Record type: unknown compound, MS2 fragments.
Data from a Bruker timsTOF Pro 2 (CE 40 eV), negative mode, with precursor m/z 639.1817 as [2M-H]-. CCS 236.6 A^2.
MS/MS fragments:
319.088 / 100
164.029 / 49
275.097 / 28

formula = C14H16N4O3S
smiles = Cn1cc(-c2ncc(C(=O)N3CCCC(C(=O)O)C3)s2)cn1
